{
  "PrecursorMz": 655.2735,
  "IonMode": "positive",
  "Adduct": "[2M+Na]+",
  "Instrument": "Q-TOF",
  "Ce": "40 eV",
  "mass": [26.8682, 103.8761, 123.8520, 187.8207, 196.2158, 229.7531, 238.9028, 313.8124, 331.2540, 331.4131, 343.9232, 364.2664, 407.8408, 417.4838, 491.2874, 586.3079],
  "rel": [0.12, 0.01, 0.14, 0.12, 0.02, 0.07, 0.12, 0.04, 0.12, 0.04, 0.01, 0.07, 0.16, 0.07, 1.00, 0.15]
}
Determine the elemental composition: C17H20N2O4.
